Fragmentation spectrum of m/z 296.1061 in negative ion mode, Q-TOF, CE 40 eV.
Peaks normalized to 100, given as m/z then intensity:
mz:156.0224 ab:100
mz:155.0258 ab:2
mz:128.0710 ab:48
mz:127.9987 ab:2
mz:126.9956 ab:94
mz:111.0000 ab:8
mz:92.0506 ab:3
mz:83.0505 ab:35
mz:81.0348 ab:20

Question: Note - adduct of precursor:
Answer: [M-H]-
Question: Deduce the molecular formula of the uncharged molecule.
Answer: C15H20ClNO3
Question: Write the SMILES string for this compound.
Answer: O=C(NCc1ccc(Cl)cc1OCC)C1(O)CCCC1
